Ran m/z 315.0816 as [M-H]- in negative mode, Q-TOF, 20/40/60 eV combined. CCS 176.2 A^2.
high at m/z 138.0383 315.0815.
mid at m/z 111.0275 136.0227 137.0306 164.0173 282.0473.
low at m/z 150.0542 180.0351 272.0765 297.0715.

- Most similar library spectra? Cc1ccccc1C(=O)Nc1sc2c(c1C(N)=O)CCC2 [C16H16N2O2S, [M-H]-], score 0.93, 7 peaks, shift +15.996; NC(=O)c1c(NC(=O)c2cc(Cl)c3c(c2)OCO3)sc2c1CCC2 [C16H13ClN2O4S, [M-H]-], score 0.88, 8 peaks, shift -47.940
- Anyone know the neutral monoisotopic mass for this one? 316.0882
- Suggest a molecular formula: C16H16N2O3S
- What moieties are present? amide, methoxy, benzene ring, thiophene
- Which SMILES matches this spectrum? COc1cccc(C(=O)Nc2sc3c(c2C(N)=O)CCC3)c1
- Any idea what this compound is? 2-(3-methoxybenzamido)-4H,5H,6H-cyclopenta[b]thiophene-3-carboxamide
